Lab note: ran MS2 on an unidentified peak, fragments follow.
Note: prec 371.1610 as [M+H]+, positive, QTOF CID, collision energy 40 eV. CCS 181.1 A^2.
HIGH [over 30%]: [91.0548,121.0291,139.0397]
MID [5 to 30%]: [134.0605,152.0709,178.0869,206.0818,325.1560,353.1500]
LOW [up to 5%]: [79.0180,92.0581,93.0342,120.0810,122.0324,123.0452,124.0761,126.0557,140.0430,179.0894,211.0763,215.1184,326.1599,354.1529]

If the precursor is [M+H]+, then M = 371.1610 - 1.0073 = 370.1537 Da.
Only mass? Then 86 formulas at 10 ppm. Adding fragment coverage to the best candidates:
C17H23FN2O6 -0.8 ppm, 99%
C20H22N2O5 +2.3 ppm, 99%
C18H24F2N2O2S +2.9 ppm, 98%
Candidate C20H22N2O5 preferred (+2.3 ppm, RDBE 11); candidates such as C17H23FN2O6 achieve the same coverage only with more heteroatom kinds.
Explained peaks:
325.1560 C19H21N2O3+, loss of formic acid (or H2O + CO) (CH2O2)
206.0818 C11H12NO3+, loss of C9H11NO2
178.0869 C10H12NO2+, loss of C10H11NO3
139.0397 C7H7O3+, loss of C13H16N2O2
134.0605 C8H8NO+, loss of C12H15NO4
121.0291 C7H5O2+, loss of C13H18N2O3
91.0548 C7H7+, loss of C13H16N2O5; benzyl/tropylium
Substructure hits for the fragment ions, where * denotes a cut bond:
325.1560 *c1cc(CN(C)C(=O)C2CC(=O)N(Cc3ccccc3)C2)oc1C
139.0397 *Cc1cc(C(=O)O)c(C)o1
134.0605 *C(=O)N(*)Cc1ccccc1
121.0291 *Cc1cc(C(*)=O)c(C)o1
The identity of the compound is Cc1oc(CN(C)C(=O)C2CC(=O)N(Cc3ccccc3)C2)cc1C(=O)O, formula C20H22N2O5.
